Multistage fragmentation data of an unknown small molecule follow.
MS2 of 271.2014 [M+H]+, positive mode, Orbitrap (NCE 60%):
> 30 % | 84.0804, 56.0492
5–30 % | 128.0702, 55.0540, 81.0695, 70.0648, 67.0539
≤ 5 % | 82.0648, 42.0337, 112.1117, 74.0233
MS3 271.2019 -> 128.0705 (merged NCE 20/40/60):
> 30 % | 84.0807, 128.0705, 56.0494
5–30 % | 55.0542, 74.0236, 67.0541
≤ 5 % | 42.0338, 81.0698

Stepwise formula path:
C14H27N2O3+ -(C8H17NO)-> C6H10NO2+
FORMULA: C14H26N2O3
SMILES: CCOC(=O)N1CCC(NCC2CCCC2O)CC1
